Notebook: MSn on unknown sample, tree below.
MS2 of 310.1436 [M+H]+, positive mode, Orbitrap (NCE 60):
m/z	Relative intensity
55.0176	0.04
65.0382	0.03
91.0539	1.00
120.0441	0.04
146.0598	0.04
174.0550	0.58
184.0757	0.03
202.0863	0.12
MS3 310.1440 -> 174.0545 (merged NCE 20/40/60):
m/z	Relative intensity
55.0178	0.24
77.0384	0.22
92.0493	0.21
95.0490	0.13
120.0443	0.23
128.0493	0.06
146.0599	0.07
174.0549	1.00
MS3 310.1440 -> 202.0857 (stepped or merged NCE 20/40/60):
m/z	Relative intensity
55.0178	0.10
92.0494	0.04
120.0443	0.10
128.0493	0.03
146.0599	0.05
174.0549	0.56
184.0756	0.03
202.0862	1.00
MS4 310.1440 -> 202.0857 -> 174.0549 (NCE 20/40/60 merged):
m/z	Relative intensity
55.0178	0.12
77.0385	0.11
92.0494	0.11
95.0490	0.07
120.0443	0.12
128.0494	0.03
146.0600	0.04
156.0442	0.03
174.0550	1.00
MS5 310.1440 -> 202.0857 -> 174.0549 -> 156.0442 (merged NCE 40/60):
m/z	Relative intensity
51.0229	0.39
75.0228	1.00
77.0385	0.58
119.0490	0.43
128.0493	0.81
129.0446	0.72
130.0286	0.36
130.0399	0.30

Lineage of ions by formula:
C19H20NO3+ -(C9H12O)-> C10H8NO2+
C19H20NO3+ -(C7H8O)-> C12H12NO2+ -(C2H4)-> C10H8NO2+ -(H2O)-> C10H6NO+
Formula	C19H19NO3
Smiles	O=c1c(CCCOCc2ccccc2)c(O)[nH]c2ccccc12
